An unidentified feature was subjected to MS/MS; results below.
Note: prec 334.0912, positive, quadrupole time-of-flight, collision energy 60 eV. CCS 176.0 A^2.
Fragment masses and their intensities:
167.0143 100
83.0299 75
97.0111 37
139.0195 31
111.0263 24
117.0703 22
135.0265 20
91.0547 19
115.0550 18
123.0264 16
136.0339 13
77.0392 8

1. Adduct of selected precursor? [M+H]+
2. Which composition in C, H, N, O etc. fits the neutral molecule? C17H16FNO3S
3. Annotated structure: CCC1c2ccsc2CCN1C(=O)c1ccc(C(=O)O)cc1F
